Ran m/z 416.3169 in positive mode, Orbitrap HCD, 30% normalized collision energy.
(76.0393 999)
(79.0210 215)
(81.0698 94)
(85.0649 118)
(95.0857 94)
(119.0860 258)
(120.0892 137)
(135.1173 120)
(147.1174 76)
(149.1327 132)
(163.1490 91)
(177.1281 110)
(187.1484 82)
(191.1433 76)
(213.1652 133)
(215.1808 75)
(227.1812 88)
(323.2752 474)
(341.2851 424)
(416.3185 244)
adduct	[M+H-H2O]+
candidate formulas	C19H43N7O2S (+0.7 ppm), C26H43NO4 (+2.3 ppm), C24H45F2NOS (+2.8 ppm), C24H40FN5O (-3.5 ppm); 10 CHNOPSFCl formulas within 5 ppm
formula	C26H43NO4
precursor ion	C26H42NO3+
fragments	341.2851 C24H37O+, 323.2752 C24H35+, 213.1652 C16H21+, 149.1327 C11H17+, 135.1173 C10H15+, 119.0860 C9H11+, 85.0649 C5H9O+, 76.0393 C2H6NO2+
class	Lipids and lipid-like molecules > Steroids and steroid derivatives
name	Glycolithocholic acid
smiles	CC(CCC(=O)NCC(=O)O)C1CCC2C3CCC4CC(O)CCC4(C)C3CCC12C
main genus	Homo
